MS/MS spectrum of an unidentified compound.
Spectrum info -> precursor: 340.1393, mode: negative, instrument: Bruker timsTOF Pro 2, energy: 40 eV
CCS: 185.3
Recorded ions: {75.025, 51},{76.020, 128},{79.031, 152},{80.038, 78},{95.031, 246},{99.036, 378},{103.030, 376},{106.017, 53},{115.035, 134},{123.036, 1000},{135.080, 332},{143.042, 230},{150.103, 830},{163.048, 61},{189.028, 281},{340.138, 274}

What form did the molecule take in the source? [M-H]-. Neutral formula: C15H18F3N5O. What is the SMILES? Cn1nc2c(c1NC(=O)Cc1ccn(CC(F)(F)F)n1)CCCC2.
